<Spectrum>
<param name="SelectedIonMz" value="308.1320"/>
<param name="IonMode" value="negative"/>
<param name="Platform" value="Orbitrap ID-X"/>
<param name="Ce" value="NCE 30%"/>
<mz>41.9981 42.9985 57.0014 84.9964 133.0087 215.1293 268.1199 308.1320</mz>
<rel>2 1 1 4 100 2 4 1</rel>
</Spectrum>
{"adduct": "[M-H]-", "formula": "C14H17F2N5O", "precursor_ion": "C14H16F2N5O-", "fragments": "268.1199 C14H14N5O-; 84.9964 C3FNO-", "smiles": "C(F)(F)c1nnc(NCc2cc(C)nc(N3CCCC3)c2)o1"}
